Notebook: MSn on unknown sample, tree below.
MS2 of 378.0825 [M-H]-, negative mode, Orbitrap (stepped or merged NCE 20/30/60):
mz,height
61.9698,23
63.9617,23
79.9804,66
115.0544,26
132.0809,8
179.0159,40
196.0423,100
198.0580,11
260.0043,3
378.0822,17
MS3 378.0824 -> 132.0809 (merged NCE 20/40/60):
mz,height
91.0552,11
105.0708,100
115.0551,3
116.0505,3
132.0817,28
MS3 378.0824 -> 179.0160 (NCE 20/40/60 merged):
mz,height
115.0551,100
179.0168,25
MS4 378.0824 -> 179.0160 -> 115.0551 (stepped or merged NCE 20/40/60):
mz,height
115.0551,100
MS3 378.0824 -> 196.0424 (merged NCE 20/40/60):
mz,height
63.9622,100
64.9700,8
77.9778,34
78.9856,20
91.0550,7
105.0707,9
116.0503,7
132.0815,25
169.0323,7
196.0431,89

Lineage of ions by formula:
C18H20NO4S2- -(C9H10O4S2)-> C9H10N-
C18H20NO4S2- -(C9H13NO2S)-> C9H7O2S- -(O2S)-> C9H7-
C18H20NO4S2- -(C9H10O2S)-> C9H10NO2S-
{"formula": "C18H21NO4S2", "smiles": "Cc1ccc(CCS(=O)(=O)NC2CS(=O)(=O)Cc3ccccc32)cc1"}
